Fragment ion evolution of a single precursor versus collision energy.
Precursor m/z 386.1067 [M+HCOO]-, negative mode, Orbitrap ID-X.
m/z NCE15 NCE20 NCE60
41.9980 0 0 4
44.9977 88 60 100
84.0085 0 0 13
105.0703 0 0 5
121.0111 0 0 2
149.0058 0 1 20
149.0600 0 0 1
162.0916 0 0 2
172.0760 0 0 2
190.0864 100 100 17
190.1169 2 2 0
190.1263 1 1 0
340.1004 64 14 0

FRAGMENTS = 340.1004 C19H18NO3S-; 190.0864 C11H12NO2-; 149.0058 C8H5OS-; 84.0085 C3H2NO2-
FORMULA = C19H19NO3S
SMILES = Cc1ccc(C(=O)NCC(O)c2cc(-c3ccco3)cs2)c(C)c1
